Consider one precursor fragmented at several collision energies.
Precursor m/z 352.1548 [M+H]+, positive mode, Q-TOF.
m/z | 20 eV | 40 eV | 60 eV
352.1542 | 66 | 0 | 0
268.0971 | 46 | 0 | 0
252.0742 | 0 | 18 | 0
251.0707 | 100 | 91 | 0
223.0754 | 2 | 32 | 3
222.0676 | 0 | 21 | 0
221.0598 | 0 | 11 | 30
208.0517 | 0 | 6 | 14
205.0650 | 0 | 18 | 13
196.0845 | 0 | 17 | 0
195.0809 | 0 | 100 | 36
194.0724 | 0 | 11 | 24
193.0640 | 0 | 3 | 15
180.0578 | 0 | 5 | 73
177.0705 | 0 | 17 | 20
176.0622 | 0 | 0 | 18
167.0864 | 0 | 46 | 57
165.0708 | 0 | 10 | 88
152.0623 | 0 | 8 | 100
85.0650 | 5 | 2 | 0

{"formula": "C21H21NO4", "smiles": "COc1ccccc1-c1cccc2cc(C(=O)NC3CCOCC3)oc12"}
